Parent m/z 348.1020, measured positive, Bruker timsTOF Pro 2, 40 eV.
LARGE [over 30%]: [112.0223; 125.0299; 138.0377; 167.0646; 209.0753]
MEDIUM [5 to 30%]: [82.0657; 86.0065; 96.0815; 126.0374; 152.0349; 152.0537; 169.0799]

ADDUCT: [M+H]+
NEUTRAL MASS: 347.0940
FRAGMENTS: 138.0377 C7H8NS+; 125.0299 C6H7NS+; 112.0223 C5H6NS+
FORMULA: C16H17N3O4S
SMILES: C1CC(c2nccs2)CCN1C(=O)COc1ccc([N+](=O)[O-])cc1
